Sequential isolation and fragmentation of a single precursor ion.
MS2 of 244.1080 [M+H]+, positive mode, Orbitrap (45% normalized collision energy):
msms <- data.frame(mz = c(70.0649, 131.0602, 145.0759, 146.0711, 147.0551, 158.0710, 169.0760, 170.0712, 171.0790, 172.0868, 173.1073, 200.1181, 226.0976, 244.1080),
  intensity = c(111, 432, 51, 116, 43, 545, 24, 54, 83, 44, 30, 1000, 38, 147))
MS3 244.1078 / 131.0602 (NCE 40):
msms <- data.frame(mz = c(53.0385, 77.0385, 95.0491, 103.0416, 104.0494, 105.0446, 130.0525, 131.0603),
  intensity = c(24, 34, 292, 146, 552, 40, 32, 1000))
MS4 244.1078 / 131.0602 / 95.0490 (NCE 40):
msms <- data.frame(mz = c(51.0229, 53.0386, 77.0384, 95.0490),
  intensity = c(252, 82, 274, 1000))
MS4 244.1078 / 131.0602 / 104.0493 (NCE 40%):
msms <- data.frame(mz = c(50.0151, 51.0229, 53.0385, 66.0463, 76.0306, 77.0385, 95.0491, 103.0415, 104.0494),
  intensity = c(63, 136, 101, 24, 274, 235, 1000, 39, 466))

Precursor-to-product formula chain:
C13H14N3O2+, minus C5H7NO2 gives C8H7N2+, minus CHN gives C7H6N+
- State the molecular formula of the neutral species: C13H13N3O2
- Elucidated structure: O=C(O)C1CCCN1c1ncnc2ccccc12
